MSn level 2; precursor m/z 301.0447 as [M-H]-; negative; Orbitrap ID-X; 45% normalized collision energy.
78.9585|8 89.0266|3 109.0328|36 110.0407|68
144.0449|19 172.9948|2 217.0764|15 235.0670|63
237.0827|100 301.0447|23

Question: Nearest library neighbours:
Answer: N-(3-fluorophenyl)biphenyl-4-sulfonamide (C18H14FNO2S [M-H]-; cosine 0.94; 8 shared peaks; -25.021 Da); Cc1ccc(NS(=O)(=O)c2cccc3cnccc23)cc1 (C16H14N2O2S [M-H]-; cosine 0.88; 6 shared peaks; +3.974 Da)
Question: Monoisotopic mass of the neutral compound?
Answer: 302.0525
Question: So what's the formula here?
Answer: C15H11FN2O2S
Question: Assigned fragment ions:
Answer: 110.0407 C6H5FN-
Question: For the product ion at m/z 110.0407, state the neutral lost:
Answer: C9H5NO2S
Question: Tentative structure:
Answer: O=S(=O)(Nc1cccc(F)c1)c1ccc2ncccc2c1
Question: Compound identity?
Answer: N-(3-fluorophenyl)quinoline-6-sulfonamide
